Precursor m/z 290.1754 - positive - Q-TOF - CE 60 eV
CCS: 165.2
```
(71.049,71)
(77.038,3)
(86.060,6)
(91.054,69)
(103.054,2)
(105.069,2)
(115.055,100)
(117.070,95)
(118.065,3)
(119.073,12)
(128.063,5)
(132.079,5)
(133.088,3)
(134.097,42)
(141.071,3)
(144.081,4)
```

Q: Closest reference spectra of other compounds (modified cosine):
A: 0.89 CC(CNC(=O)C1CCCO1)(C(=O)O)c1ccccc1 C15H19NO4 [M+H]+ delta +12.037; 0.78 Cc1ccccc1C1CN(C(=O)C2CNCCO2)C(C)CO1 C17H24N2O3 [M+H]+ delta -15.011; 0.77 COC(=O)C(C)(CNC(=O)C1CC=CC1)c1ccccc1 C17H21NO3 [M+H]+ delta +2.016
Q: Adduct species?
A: [M+H]+
Q: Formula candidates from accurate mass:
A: C17H23NO3 (+1.1 ppm), C7H21F2N7O3 (+2.5 ppm), C10H20FN7O2 (+6.5 ppm); 11 CHNOPSFCl formulas within 10 ppm
Q: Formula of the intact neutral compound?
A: C17H23NO3
Q: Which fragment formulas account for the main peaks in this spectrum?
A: 134.097 C9H12N+, 128.063 C10H8+, 119.073 C8H9N+, 117.070 C9H9+, 115.055 C9H7+, 91.054 C7H7+, 86.060 C4H8NO+, 71.049 C4H7O+
Q: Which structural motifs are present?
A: amide, benzene ring, morpholine
Q: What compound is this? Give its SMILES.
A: CC1COC(c2ccccc2)C(C)N1C(=O)C1CCCO1
